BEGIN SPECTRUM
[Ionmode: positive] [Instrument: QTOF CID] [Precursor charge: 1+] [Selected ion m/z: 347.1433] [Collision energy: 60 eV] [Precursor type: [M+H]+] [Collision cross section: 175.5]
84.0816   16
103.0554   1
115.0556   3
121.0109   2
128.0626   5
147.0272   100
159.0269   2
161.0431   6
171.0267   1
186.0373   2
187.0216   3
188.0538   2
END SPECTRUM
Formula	C18H22N2O3S
Groups	carboxylic acid; amide; tertiary amine; benzene ring; piperidine; thiophene
Smiles	CN(CC(=O)O)C1CCN(C(=O)Cc2csc3ccccc23)CC1
Name	2-({1-[2-(1-benzothiophen-3-yl)acetyl]piperidin-4-yl}(methyl)amino)acetic acid
